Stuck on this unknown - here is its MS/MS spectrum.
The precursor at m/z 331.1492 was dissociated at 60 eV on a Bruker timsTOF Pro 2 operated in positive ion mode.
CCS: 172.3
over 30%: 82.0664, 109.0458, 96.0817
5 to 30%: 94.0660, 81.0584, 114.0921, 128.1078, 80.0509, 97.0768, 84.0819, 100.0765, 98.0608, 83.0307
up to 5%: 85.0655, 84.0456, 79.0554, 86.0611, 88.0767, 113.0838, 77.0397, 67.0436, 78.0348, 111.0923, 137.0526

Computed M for [M+H]+: 331.1492 - 1.0073 = 330.1419
Of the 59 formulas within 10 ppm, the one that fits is C15H23FN2O3S (+1.8 ppm, RDBE 5).
Main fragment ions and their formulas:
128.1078 C7H14NO+, loss of C8H10FNO2S
114.0921 C6H12NO+, loss of C9H12FNO2S
109.0458 C7H6F+, loss of C8H18N2O3S; fluorobenzyl
97.0768 C5H9N2+, loss of C10H15FO3S
96.0817 C6H10N+, loss of C9H14FNO3S
82.0664 C5H8N+, loss of C10H16FNO3S
81.0584 C5H7N+, loss of C10H17FNO3S
Matched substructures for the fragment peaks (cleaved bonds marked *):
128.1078 *CC1CC(OC)CN1C
114.0921 *C1CC(OC)CN1C
109.0458 *c1cc(C)cc(F)c1
96.0817 *CC1CC(*)CN1C
Everything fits COC1CC(CN(C)S(=O)(=O)c2cc(C)cc(F)c2)N(C)C1, a C15H23FN2O3S molecule.
